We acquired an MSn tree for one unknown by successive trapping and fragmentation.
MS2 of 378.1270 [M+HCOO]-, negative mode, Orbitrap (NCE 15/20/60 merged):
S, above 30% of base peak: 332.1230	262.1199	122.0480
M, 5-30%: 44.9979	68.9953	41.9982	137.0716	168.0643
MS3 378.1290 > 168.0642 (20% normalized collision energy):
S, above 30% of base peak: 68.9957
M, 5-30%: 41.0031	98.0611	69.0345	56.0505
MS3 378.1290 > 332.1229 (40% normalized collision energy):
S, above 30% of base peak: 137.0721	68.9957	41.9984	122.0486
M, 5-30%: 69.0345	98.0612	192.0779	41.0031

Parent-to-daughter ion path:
C15H19F3N3O5- -(C9H10N2O4)-> C6H9F3NO-
C15H19F3N3O5- -(CH2O2)-> C14H17F3N3O3-
formula: C14H18F3N3O3
smiles: COc1ncc(C)cc1NC(=O)N1CCC(O)(C(F)(F)F)CC1
